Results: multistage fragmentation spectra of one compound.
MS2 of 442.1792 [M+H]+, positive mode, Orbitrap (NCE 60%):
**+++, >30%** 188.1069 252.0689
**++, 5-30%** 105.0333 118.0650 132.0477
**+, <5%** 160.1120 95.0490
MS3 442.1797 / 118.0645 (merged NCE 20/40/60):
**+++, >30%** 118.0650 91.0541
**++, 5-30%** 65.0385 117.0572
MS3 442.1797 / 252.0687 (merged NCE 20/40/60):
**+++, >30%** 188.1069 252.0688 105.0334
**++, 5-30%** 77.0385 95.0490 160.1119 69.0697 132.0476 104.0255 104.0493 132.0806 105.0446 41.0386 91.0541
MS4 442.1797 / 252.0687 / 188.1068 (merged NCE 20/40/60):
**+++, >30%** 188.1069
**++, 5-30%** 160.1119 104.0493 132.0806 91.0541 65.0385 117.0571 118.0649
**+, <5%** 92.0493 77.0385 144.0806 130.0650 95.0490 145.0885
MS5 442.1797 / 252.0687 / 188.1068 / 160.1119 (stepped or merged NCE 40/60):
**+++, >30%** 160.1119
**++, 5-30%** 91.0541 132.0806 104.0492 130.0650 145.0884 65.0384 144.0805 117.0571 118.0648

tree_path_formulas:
C23H28N3O4S+, minus C15H20N2O4S gives C8H8N+
C23H28N3O4S+, minus C11H14N2O gives C12H14NO3S+
Give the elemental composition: C23H27N3O4S
Report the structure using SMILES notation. CCNC(=O)C1Cc2ccccc2N1C(=O)c1ccc(S(=O)(=O)N2CCCCC2)cc1
